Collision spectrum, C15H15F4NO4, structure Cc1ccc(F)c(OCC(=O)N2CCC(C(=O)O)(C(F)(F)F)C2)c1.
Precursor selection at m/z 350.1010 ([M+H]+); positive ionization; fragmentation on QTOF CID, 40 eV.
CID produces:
180.0638:100[C7H9F3NO+] 196.0586:44[C7H9F3NO2+] 139.0559:43[C8H8FO+] 182.0431:28[C6H7F3NO2+] 109.0455:19[C4H7F2O+] 111.0607:18[C7H8F+] 146.0419:17 156.0662:13 91.0547:12[C7H7+] 225.0609:11[C8H10F3NO3+] 138.0528:9[C5H7F3N+] 136.0372:9[C5H5F3N+] 184.0582:8[C6H9F3NO2+] 155.0197:7[C4H4F3NO2+] 166.0480:7[C6H7F3NO+] 118.0464:5[C5H6F2N+] 119.0496:5[C8H7O+] 224.0532:3[C8H9F3NO3+] 114.0554:3[C5H8NO2+] 189.0152:3
Collision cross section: 174.1
